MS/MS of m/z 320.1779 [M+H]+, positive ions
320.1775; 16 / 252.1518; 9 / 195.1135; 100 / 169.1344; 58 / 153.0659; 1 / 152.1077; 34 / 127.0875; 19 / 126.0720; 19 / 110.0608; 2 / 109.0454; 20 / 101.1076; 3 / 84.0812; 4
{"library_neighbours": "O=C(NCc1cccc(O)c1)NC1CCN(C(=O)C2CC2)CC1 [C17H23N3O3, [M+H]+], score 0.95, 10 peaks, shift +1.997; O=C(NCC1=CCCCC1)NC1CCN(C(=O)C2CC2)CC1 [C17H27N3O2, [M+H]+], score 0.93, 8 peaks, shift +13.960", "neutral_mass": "319.1696", "candidate_formulas": "C19H26ClNO (+1.0 ppm), C17H22FN3O2 (+3.2 ppm), C12H20F3N7 (-8.2 ppm), C12H25N5O3S (+8.8 ppm), C15H30NO2PS (-9.0 ppm); 24 CHNOPSFCl formulas within 10 ppm", "formula": "C17H22FN3O2", "precursor_ion": "C17H23FN3O2+", "fragments": "195.1135 C10H15N2O2+, 169.1344 C9H17N2O+, 109.0454 C7H6F+", "diagnostic_ions": "109.0454 = fluorobenzyl; 84.0812 = tetrahydropyridinium (piperidine type)", "smiles": "O=C(NCc1cccc(F)c1)NC1CCN(C(=O)C2CC2)CC1", "instrument": "Bruker timsTOF Pro 2", "collision_energy": "20 eV"}
